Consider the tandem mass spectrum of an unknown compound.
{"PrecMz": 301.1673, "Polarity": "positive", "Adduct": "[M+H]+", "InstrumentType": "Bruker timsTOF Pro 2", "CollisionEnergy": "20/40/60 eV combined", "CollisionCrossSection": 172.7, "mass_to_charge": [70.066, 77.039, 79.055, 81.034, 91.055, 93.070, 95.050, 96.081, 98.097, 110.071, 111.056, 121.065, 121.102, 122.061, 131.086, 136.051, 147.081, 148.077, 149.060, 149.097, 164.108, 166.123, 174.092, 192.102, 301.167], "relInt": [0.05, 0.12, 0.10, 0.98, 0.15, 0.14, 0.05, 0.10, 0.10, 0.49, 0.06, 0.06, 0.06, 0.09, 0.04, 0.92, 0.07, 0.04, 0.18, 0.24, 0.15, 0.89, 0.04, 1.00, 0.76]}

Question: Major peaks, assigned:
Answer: 192.102 C11H14NO2+; 166.123 C10H16NO+; 136.051 C6H6N3O+; 110.071 C5H8N3+; 81.034 C5H5O+
Question: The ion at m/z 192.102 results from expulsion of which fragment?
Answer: C5H7N3
Question: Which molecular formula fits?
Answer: C16H20N4O2
Question: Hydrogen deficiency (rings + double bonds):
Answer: 9
Question: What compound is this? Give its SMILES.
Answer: Cc1nnccc1NC(=O)N1CCC(C)CC1c1ccco1
